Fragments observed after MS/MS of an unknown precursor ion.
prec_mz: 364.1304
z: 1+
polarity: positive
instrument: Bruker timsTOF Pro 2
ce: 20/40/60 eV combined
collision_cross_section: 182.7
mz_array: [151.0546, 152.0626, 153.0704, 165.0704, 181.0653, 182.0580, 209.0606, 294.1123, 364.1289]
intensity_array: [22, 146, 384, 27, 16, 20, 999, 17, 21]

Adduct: [M+H]+
Precursor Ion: C20H18N3O4+
Fragments: 209.0606 C14H9O2+; 153.0704 C12H9+; 152.0626 C12H8+
Formula: C20H17N3O4
Rdbe: 14
Smiles: Cc1c(C(=O)N2CCOCC2c2ncon2)oc2c1ccc1ccccc12
